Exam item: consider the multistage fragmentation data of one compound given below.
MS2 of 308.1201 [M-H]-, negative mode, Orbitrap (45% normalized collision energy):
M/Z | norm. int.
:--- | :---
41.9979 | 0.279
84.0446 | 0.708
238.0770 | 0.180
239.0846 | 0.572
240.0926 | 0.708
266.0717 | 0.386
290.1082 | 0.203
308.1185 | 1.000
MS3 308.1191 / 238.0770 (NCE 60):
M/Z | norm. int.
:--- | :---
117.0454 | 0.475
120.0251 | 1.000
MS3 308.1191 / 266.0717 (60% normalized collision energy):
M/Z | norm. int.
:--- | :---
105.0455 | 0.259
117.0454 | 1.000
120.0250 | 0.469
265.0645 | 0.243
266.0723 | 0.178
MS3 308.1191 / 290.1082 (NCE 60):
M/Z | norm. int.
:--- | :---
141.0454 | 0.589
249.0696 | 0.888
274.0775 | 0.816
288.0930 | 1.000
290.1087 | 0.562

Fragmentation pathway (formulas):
C18H15FN3O-, minus C4H6O gives C14H9FN3-
C18H15FN3O-, minus H2O gives C18H13FN3-
1. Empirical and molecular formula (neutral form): C18H16FN3O
2. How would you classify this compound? Imidazoles
3. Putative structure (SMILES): Cc1ccn2c(NC(=O)C3CC3)c(-c3ccc(F)cc3)nc2c1
